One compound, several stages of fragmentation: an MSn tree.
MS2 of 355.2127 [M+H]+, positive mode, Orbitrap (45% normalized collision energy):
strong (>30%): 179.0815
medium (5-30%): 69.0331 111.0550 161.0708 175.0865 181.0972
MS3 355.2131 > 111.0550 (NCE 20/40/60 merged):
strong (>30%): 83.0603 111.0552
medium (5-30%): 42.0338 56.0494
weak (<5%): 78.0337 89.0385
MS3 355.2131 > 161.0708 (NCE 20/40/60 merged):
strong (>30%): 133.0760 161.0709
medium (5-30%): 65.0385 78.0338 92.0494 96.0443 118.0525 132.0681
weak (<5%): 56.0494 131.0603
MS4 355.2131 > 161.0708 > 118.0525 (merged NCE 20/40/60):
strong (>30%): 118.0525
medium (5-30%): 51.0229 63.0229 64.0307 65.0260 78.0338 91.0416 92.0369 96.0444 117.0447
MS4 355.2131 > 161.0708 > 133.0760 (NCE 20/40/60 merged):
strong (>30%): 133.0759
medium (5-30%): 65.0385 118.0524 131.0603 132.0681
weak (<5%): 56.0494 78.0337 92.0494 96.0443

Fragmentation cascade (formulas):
C20H27N4O2+ -(C15H20N2O)-> C5H7N2O+
C20H27N4O2+ -(C11H18N2O)-> C9H9N2O+ -(C2H3O)-> C7H6N2+
C20H27N4O2+ -(C11H18N2O)-> C9H9N2O+ -(CO)-> C8H9N2+
Candidate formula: C20H26N4O2. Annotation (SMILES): Cn1ccnc1C1OCCC1C(=O)N1CCCN(c2ccccc2)CC1.
